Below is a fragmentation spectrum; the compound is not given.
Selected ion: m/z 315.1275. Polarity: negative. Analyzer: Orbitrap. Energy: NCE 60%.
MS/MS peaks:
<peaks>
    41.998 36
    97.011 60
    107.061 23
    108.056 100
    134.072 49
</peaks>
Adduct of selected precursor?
[M-H]-
Formula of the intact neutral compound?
C16H20N4OS
Assigned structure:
Cc1csc(C(=O)N2CCC(Nc3cc(C)ncn3)CC2)c1
Q: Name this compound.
6-methyl-N-[1-(4-methylthiophene-2-carbonyl)piperidin-4-yl]pyrimidin-4-amine
